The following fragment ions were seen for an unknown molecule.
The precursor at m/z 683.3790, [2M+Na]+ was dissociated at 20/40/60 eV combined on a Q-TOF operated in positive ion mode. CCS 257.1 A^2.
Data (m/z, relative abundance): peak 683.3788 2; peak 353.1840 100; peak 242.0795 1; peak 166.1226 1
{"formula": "C19H26N2O3", "smiles": "CC(C)(O)C1CCCN1C(=O)CCN1C(=O)CCc2ccccc21"}
